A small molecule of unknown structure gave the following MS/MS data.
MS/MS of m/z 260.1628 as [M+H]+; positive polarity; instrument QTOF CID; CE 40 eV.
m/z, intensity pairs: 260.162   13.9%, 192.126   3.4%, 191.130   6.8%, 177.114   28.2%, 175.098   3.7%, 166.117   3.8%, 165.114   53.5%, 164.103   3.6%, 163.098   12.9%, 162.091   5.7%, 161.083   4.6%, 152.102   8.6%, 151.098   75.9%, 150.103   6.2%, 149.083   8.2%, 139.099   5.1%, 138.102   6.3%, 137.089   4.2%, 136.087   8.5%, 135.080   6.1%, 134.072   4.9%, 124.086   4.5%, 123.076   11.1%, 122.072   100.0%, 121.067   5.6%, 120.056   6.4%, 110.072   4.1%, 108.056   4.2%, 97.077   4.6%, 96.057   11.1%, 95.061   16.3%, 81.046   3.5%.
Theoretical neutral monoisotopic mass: 259.1545. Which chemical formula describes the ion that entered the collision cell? C12H18N7+. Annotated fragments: 177.114 C9H13N4+; 165.114 C8H13N4+; 151.098 C7H11N4+; 122.072 C6H8N3+; 95.061 C5H7N2+. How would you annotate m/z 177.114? C9H13N4+. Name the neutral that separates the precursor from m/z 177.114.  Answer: C3H5N3. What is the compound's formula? C12H17N7. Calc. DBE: 8. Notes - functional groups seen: pyrimidine. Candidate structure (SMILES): Cc1nc2n(n1)CCN(c1ccnc(N(C)C)n1)C2.
